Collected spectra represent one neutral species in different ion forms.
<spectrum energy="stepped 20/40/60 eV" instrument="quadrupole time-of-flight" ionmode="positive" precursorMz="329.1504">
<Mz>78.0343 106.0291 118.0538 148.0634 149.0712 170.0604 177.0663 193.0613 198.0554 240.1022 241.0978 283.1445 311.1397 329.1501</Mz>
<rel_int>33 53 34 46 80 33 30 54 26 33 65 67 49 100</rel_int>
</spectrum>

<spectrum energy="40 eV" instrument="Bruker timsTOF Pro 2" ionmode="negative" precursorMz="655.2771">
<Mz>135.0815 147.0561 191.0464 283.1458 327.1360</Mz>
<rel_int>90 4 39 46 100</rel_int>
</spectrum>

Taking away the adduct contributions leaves 328.1431 from 329.1504 as [M+H]+, 328.1422 from 655.2771 as [2M-H]-.
Formula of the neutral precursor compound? C18H20N2O4
Formula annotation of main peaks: from the [2M-H]- precursor, 327.1360 C18H19N2O4-, 283.1458 C17H19N2O2-, 191.0464 C9H7N2O3-, 147.0561 C8H7N2O-, 135.0815 C9H11O-
Molecular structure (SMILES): CC(C)c1ccccc1OCCNC(=O)c1ccc(C(=O)O)nc1
Record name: 5-({2-[2-(propan-2-yl)phenoxy]ethyl}carbamoyl)pyridine-2-carboxylic acid
